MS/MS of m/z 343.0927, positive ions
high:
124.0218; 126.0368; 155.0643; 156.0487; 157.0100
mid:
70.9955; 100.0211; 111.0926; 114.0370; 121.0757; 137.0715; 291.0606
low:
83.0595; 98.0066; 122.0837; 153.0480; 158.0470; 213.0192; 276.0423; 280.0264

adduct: [M+H]+
formula: C15H16F2N2O3S
smiles: COC(C)c1nc(CN(C)C(=O)c2c(O)cc(F)cc2F)cs1
instrument: Bruker timsTOF Pro 2
collision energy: 40 eV
ccs: 172.3
